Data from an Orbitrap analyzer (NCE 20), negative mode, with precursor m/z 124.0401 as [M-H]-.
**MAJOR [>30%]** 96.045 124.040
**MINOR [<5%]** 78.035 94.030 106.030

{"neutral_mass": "125.0477", "precursor_ion": "C6H6NO2-", "fragments": "106.030 C6H4NO-; 96.045 C5H6NO-", "neutral_losses": "H2O (water) to 106.030, CO (carbon monoxide) to 96.045", "formula": "C6H7NO2", "rdbe": "4", "class": "Hydroxypyridines", "np_class": "Alkaloids / Nicotinic acid alkaloids / Pyridine alkaloids", "groups": "phenol, alcohol, pyridine", "smiles": "c1nc(CO)ccc1O", "name": "6-(hydroxymethyl)pyridin-3-ol"}
